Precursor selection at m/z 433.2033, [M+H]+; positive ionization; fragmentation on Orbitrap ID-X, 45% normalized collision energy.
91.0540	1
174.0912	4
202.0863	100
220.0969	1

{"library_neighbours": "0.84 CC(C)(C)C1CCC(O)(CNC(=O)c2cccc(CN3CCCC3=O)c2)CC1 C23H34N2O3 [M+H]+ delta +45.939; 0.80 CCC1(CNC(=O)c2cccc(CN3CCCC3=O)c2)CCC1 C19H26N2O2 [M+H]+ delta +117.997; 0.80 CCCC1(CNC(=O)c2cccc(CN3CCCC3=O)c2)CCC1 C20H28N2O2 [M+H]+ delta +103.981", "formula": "C25H25FN4O2", "smiles": "c1(-c2cc3n(n2)CCCN(C(=O)c2ccc(C)c(N4CCCC4=O)c2)C3)ccc(F)cc1"}
